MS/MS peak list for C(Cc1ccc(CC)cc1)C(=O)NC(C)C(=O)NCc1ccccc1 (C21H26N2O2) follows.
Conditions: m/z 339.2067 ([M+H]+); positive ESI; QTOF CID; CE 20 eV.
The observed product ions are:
big peaks, above 30% of base peak at m/z 91.054 [C7H7+]; 108.081 [C7H10N+]; 204.139 [C13H18NO+]; 232.134 [C14H18NO2+].
mid-size peaks, 5-30% at m/z 179.119 [C10H15N2O+].
